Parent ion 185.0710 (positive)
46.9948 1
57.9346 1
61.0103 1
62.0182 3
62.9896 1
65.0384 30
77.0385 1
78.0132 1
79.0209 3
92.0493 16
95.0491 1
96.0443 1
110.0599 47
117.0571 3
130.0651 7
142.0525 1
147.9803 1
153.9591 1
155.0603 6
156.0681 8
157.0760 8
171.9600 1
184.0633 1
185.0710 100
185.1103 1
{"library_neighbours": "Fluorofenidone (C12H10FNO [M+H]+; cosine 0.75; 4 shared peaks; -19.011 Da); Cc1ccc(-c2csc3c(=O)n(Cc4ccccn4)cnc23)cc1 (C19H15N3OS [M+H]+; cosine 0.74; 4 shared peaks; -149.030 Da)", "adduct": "[M+H-H2O]+", "formula": "C11H10N2O2", "precursor_ion": "C11H9N2O+", "smiles": "O=C(O)c1cccn1Cc1ccccn1", "name": "1-(pyridin-2-ylmethyl)-1H-pyrrole-2-carboxylic acid", "instrument": "Orbitrap ID-X, MSn scans merged into one pseudo-MS2", "collision_energy": "merged NCE 20/40/45/60"}
